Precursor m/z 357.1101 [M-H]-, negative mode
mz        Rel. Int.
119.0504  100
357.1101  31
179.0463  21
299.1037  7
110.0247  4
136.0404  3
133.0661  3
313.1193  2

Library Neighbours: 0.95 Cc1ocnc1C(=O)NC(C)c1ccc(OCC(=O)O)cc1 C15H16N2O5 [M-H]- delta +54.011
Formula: C18H18N2O6
Fragments: 299.1037 C16H15N2O4-; 179.0463 C8H7N2O3-; 119.0504 C8H7O-
Smiles: CC(NC(=O)c1ccc2c(n1)OCCO2)c1ccc(OCC(=O)O)cc1
Instrument: Bruker timsTOF Pro 2
Collision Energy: stepped 20/40/60 eV
Ccs: 178.2
